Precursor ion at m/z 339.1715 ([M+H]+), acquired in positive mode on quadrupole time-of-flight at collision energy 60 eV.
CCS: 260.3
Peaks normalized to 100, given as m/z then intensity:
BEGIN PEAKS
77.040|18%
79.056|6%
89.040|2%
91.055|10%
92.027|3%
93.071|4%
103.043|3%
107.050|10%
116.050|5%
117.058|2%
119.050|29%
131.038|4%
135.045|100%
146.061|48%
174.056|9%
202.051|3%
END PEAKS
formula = C20H22N2O3
smiles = COc1ccc(-c2ocnc2C(=O)N2CC3(CCC3)C2C2CC2)cc1
